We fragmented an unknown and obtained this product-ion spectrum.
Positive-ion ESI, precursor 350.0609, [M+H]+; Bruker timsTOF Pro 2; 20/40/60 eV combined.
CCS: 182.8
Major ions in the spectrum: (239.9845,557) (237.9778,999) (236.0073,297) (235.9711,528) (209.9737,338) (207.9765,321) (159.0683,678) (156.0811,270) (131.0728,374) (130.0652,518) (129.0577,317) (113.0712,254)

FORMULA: C14H16BrN5O
GROUPS: amide; secondary amine; benzene ring; piperazine; aryl bromide
SMILES: n1nn(-c2cccc(Br)c2)c(C)c1C(=O)N1CCNCC1
NAME: 1-[1-(3-bromophenyl)-5-methyl-1H-1,2,3-triazole-4-carbonyl]piperazine
